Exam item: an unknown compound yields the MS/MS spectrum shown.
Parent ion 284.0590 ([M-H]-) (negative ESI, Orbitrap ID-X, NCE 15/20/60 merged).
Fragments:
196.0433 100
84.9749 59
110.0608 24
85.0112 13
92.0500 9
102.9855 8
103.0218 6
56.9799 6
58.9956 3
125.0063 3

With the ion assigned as [M-H]-, the free molecule has mass 284.0590 + 1.0073 = 285.0663.
My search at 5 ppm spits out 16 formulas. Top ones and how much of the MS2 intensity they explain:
C7H16ClN5O3S +0.1 ppm, 100%
C13H8FN5O2 +0.3 ppm, 58%
C12H15NO5S -2.9 ppm, 100%
C10H9F2N5O3 -3.8 ppm, 58%
Parsimony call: C12H15NO5S (-2.9 ppm, RDBE 6) beats C7H16ClN5O3S, which covers the fragments equally but needs more heteroatom kinds.
Interpretation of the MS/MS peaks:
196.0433 C9H10NO2S-, loss of C3H4O3
110.0608 C6H8NO-, loss of C6H6O4S
103.0218 C4H7OS-, loss of C8H7NO4
102.9855 C3H3O2S-, loss of C9H11NO3
85.0112 C4H5S-, loss of C8H9NO5
84.9749 C3HOS-, loss of C9H13NO4
56.9799 C2HS-, loss of C10H13NO5
Bond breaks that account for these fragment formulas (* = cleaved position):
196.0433 *C1=C(C2CCCO2)SC2C(*)C(=O)N12
Compound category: Organic acids and derivatives > Carboxylic acids and derivatives > Amino acids, peptides, and analogues
Confirmed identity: faropenem, C12H15NO5S, O=C1C(C(C)O)C2SC(C3CCCO3)=C(C(=O)O)N12
